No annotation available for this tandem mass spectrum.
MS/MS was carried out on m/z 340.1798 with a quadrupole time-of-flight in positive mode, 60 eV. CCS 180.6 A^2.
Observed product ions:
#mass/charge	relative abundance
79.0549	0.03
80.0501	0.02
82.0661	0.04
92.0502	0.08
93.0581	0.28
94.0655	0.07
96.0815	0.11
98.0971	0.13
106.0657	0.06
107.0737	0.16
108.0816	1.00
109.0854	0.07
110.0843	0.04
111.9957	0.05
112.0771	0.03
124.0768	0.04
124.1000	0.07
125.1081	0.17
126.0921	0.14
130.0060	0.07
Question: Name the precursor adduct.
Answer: [M+H]+
Question: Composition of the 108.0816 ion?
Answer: C7H10N+
Question: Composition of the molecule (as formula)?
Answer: C17H26ClN3O2
Question: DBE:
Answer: 6
Question: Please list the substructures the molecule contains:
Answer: amide; tertiary amine; pyridine; piperidine; aryl chloride
Question: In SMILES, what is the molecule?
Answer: CCC(C)(COc1ncccc1Cl)NC(=O)C1CCN(C)CC1
